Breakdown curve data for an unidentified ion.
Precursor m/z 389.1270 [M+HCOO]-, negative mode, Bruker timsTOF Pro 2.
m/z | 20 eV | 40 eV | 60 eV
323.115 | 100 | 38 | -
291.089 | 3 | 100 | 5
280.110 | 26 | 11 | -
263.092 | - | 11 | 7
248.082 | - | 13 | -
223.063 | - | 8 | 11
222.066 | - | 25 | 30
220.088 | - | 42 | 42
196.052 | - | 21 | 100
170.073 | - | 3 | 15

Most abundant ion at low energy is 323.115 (C17H15N4O3-); at high energy it is 196.052 (C11H6N3O-).
FRAGMENTS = 323.115 C17H15N4O3-, 291.089 C16H11N4O2-, 248.082 C15H10N3O-, 223.063 C12H7N4O-, 222.066 C13H8N3O-, 220.088 C14H10N3-, 196.052 C11H6N3O-
FORMULA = C17H17FN4O3
SMILES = COC1CC(C(N)=O)N(C(=O)c2ccc(-c3cncnc3)cc2F)C1
